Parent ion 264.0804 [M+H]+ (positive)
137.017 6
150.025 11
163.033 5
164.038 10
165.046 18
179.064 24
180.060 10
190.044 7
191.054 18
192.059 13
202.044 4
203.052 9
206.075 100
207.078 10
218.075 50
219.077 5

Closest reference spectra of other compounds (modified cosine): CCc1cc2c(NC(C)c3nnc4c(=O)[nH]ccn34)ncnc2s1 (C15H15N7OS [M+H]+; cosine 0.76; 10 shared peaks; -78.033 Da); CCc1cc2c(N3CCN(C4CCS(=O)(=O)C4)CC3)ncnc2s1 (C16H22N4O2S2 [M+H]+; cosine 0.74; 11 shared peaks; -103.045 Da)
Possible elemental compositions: C12H13N3O2S (+1.0 ppm), C8H16ClF2NO4 (-1.8 ppm), C11H15ClFNO3 (+2.6 ppm), C7H8F3N7O (-4.3 ppm), C9H11F6NO (-5.2 ppm); 28 CHNOPSFCl formulas within 10 ppm
Molecular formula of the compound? C12H13N3O2S
Detected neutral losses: CH2O2 (formic acid (or H2O + CO)) to 218.075
In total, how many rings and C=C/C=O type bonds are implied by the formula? 8
Which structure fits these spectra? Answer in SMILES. CCc1cc2c(NC3CCOC3=O)ncnc2s1
Which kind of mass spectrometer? Bruker timsTOF Pro 2
CE: 40 eV
CCS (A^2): 161.1
